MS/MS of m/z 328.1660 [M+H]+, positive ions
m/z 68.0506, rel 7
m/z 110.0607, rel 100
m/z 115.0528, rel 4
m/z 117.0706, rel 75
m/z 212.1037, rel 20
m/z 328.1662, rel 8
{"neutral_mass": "327.1583", "formula": "C18H21N3O3", "fragments": "212.1037 C9H14N3O3+, 117.0706 C9H9+, 110.0607 C6H8NO+, 68.0506 C4H6N+", "smiles": "Cc1noc(C)c1CN(C)C(=O)C(=O)NC1CCc2ccccc21", "name": "N'-(2,3-dihydro-1H-inden-1-yl)-N-[(3,5-dimethyl-1,2-oxazol-4-yl)methyl]-N-methylethanediamide", "instrument": "Bruker timsTOF Pro 2", "collision_energy": "20 eV", "ccs": "173.6"}
